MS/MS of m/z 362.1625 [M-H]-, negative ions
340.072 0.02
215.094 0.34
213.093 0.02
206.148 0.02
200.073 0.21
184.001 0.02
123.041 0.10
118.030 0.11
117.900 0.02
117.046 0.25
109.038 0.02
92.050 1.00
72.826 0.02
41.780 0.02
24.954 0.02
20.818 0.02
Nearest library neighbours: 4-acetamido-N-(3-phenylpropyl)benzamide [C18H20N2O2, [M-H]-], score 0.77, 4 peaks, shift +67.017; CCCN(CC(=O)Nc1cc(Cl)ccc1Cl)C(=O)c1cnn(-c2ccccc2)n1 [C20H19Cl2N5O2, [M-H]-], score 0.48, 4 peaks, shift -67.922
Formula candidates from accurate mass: C11H23FN9O2P (+0.4 ppm), C20H21N5O2 (+0.7 ppm), C19H26ClN3O2 (-4.3 ppm), C14H23F2N5O4 (-5.6 ppm), C10H24F3N7O2S (+9.2 ppm); 55 CHNOPSFCl formulas within 10 ppm
Formula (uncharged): C20H21N5O2
Give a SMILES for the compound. c1cccc(-n2ncc(C(=O)N(C)CC(=O)Nc3ccccc3CC)n2)c1
Instrument: Bruker timsTOF Pro 2
CE: 40 eV
CCS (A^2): 197.1
